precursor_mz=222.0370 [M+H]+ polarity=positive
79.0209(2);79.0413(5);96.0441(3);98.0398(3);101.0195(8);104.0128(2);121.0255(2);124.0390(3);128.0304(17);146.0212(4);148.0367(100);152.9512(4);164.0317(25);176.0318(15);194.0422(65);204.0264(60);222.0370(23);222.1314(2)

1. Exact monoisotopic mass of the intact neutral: 221.0300
2. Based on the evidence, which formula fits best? C8H6F3NO3
3. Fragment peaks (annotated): 204.0264 C8H5F3NO2+; 194.0422 C7H7F3NO2+; 164.0317 C6H5F3NO+; 148.0367 C6H5F3N+; 128.0304 C6H4F2N+
4. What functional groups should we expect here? carboxylic acid; pyridine; trifluoromethyl
5. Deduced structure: O=C(O)Cn1cc(C(F)(F)F)ccc1=O
6. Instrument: Orbitrap ID-X
7. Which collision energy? merged NCE 20/30/60
